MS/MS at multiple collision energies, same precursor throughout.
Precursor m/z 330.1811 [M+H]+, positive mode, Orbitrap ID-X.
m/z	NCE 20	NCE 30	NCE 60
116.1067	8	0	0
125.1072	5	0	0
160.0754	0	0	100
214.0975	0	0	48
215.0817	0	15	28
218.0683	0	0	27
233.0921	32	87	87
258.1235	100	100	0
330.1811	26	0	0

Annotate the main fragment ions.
258.1235 C14H16N3O2+, 215.0817 C12H11N2O2+, 214.0975 C12H12N3O+
Formula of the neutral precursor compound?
C18H23N3O3
Annotated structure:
COc1cccc(-c2nc(C(=O)N3CCOCC3(C)C)c(C)[nH]2)c1
Known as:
4-[2-(3-methoxyphenyl)-5-methyl-1H-imidazole-4-carbonyl]-3,3-dimethylmorpholine
